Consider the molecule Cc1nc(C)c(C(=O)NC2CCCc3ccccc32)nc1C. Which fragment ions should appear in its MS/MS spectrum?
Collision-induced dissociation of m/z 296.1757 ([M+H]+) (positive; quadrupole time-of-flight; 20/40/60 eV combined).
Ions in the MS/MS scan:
296.176  100% C18H22N3O+; 279.150  17% C18H19N2O+; 261.140  6%; 166.098  26% C8H12N3O+; 151.087  4% C8H11N2O+; 149.072  17% C8H9N2O+; 146.097  14% C10H12N+; 131.086  64% C10H11+; 129.070  7% C10H9+; 123.092  20% C7H11N2+; 121.077  14% C7H9N2+; 116.062  7% C9H8+; 115.055  4% C9H7+; 91.055  30% C7H7+; 80.050  14% C5H6N+
CCS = 180.2
